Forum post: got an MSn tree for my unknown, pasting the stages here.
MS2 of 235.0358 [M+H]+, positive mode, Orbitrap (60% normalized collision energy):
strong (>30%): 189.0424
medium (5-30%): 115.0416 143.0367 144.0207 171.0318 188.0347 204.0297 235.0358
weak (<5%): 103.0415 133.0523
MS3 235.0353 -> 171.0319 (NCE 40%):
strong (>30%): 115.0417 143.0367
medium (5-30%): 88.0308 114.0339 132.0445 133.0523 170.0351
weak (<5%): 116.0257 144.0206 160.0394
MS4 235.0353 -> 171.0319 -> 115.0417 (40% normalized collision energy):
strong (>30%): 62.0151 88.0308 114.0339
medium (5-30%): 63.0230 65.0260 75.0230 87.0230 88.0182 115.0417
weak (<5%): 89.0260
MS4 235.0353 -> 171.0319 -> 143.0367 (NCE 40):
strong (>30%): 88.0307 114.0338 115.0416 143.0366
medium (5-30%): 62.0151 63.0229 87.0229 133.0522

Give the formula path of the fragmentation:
C10H7N2O5+ -(H2NO3)-> C10H5NO2+ -(C2O2)-> C8H5N+
C10H7N2O5+ -(H2NO3)-> C10H5NO2+ -(CO)-> C9H5NO+
{"formula": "C10H6N2O5", "smiles": "c1ccc2c(=O)c(C(=O)O)c[nH]c2c1[N+](=O)[O-]"}
